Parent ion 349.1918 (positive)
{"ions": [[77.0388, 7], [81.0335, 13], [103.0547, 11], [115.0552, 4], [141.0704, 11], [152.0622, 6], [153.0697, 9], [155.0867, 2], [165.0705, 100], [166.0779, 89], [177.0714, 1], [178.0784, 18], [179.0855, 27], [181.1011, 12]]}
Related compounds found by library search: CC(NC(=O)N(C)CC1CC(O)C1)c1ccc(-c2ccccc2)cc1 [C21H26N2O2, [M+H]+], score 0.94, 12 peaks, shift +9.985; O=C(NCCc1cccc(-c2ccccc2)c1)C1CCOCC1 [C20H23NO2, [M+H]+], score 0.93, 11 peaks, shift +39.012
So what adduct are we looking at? [M+H]+
Which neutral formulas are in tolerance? C9H23F3N8O3 (0.0 ppm), C15H24N8S (+0.2 ppm), C22H24N2O2 (+2.1 ppm), C12H22F2N8O2 (+3.3 ppm), C20H23F3N2 (+9.2 ppm); 41 CHNOPSFCl formulas within 10 ppm
What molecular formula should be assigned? C22H24N2O2
SMILES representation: CC(NCC(=O)N(C)Cc1ccco1)c1ccc(-c2ccccc2)cc1
Instrument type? Bruker timsTOF Pro 2
CE: 60 eV
CCS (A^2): 190.9
